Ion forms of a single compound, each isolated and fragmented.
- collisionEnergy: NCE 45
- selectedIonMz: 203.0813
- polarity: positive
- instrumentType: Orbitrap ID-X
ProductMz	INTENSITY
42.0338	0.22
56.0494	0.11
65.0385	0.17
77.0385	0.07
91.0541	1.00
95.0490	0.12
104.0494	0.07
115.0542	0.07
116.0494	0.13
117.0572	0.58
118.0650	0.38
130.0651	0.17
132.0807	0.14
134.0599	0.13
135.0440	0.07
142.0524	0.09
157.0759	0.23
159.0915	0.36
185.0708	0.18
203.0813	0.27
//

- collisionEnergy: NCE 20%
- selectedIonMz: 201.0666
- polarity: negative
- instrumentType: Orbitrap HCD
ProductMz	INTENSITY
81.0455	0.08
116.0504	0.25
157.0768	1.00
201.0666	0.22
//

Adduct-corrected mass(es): 202.0740 from 203.0813 as [M+H]+; 202.0739 from 201.0666 as [M-H]-.
FORMULA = C11H10N2O2
FRAGMENTS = from the [M-H]- precursor, 157.0768 C10H9N2-; 81.0455 C4H5N2-
SMILES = C(=O)(O)c1cccc(-n2ccc(C)n2)c1
